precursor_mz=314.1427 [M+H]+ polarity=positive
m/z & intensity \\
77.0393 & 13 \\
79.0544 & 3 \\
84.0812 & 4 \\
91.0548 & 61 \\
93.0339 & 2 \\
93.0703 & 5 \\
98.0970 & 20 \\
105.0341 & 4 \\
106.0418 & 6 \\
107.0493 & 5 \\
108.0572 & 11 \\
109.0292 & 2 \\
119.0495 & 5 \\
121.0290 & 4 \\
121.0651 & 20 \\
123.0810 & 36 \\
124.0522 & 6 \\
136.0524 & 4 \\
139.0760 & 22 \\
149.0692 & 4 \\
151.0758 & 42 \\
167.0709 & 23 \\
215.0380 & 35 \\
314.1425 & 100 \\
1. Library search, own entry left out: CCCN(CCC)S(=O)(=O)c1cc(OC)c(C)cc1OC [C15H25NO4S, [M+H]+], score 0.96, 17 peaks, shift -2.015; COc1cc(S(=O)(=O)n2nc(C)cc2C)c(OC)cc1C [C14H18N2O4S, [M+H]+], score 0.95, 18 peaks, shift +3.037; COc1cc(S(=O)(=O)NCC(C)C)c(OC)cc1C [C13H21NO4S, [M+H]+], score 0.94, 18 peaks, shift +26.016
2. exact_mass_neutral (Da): 313.1348
3. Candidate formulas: C8H23N7O2S2 (-0.1 ppm), C15H23NO4S (+2.1 ppm), C10H18F3N5O3 (-2.4 ppm), C13H20FN5OS (-5.9 ppm), C11H16F5N5 (+9.1 ppm); 32 CHNOPSFCl formulas within 10 ppm
4. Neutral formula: C15H23NO4S
5. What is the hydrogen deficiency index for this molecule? 5
6. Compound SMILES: c1c(C)c(OC)cc(S(=O)(=O)N2CCCC(C)C2)c1OC
7. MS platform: Bruker timsTOF Pro 2
8. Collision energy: stepped 20/40/60 eV
9. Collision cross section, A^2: 168.5
